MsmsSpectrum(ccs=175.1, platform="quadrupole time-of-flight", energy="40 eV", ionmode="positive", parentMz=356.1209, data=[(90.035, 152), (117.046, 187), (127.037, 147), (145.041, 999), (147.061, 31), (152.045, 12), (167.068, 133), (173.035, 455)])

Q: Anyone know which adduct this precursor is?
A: [M+H]+
Q: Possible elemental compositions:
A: C10H17F3N7O2P (+0.8 ppm), C19H15F2N3O2 (+1.1 ppm), C13H18ClN7O3 (-6.6 ppm), C10H21N5O7S (-7.2 ppm), C9H18F5N5O2S (+9.8 ppm); 89 CHNOPSFCl formulas within 10 ppm
Q: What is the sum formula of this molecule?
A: C19H15F2N3O2
Q: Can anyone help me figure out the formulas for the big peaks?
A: 173.035 C9H5N2O2+; 167.068 C10H9F2+; 127.037 C7H5F2+
Q: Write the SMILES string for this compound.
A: O=C(c1n[nH]c(=O)c2ccccc12)N1CC(Cc2ccc(F)c(F)c2)C1
